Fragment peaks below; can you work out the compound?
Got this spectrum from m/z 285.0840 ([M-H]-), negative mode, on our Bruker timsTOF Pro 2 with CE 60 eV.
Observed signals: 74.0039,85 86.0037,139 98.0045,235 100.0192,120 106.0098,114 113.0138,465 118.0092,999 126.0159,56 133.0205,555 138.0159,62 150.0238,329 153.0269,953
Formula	C16H12F2N2O
Groups	alcohol; aniline nitrogen; nitrile; benzene ring; aryl fluoride
Smiles	N#Cc1cc(F)c(NC2c3ccccc3CC2O)c(F)c1
